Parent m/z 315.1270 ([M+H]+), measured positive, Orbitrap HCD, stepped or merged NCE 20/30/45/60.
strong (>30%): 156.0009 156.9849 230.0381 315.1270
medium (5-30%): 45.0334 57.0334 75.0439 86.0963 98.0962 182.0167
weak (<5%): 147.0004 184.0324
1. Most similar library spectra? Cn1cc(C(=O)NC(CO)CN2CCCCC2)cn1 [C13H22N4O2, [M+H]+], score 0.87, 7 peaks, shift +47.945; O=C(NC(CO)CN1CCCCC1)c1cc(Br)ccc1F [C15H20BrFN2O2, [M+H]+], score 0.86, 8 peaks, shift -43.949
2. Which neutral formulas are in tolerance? C15H20ClFN2O2 (0.0 ppm), C10H21Cl2FN6 (+2.7 ppm), C11H18F4N4S (+2.8 ppm); 21 CHNOPSFCl formulas within 5 ppm
3. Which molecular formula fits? C15H20ClFN2O2
4. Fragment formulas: 230.0381 C10H10ClFNO2+, 182.0167 C9H6ClFN+, 156.9849 C7H3ClFO+, 156.0009 C7H4ClFN+, 98.0962 C6H12N+, 86.0963 C5H12N+, 57.0334 C3H5O+, 45.0334 C2H5O+
5. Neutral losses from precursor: C5H11N (piperidine) to 230.0381
6. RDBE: 6
7. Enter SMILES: O=C(NC(CO)CN1CCCCC1)c1cc(F)cc(Cl)c1
